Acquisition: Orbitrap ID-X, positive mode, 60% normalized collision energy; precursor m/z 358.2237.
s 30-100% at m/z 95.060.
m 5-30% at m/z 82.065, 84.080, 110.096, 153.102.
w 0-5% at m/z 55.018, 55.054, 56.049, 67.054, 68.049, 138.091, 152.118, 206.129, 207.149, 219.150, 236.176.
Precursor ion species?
[M+H]+
Suggest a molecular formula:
C19H27N5O2
Enter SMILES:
CC(C(=O)N1CCC(COc2ccc(C(C)(C)C)nn2)C1)n1cccn1
